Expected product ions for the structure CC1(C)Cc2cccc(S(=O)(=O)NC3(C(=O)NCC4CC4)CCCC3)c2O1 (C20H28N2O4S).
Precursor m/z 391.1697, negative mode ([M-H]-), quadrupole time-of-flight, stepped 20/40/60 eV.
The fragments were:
STRONG [> 30 %]: 391.169 / 226.054 | MEDIUM [5–30 %]: 147.082 / 160.076 / 112.985 / 208.044 / 113.989 | WEAK [≤ 5 %]: 256.138 / 159.065 / 170.099 / 162.092 / 158.061 / 132.081 / 172.112 / 165.110 / 142.067
CCS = 196.2
